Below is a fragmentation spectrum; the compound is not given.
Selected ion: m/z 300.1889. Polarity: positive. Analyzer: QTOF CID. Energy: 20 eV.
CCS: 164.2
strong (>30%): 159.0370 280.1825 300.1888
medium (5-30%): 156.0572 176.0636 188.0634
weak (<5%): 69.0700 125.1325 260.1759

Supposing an [M+H]+ ion, M works out to 300.1889 - 1.0073 = 299.1816 Da.
formula_candidates=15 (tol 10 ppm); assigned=C15H23F2N3O; error=+2.4 ppm; rdbe=5
Peak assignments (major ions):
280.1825 C15H23FN3O+, loss of hydrogen fluoride (FH)
188.0634 C7H8F2N3O+, loss of C8H16
176.0636 C6H8F2N3O+, loss of C9H16
159.0370 C6H5F2N2O+, loss of C9H19N
156.0572 C6H7FN3O+, loss of C9H17F
Explained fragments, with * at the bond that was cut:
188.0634 *CN(*)C(=O)c1cnn(C)c1C(F)F
176.0636 *N(*)C(=O)c1cnn(C)c1C(F)F
159.0370 *C(=O)c1cnn(C)c1C(F)F
The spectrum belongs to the C15H23F2N3O compound Cn1ncc(C(=O)N2CC(C)(C)CCC2(C)C)c1C(F)F.
